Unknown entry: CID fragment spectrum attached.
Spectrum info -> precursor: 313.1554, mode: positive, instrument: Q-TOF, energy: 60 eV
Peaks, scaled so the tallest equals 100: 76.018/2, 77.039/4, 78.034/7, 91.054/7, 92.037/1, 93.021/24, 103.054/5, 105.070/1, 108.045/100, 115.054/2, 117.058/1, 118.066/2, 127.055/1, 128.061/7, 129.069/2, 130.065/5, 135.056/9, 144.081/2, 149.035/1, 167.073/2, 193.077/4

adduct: [M+H]+
precursor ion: C18H21N2O3+
fragments: 135.056 C7H7N2O+, 108.045 C6H6NO+, 93.021 C5H3NO+
formula: C18H20N2O3
smiles: c1cccc(C2CN(C(=O)c3cc(OC)ccn3)C(C)CO2)c1
name: 4-(4-methoxypyridine-2-carbonyl)-5-methyl-2-phenylmorpholine
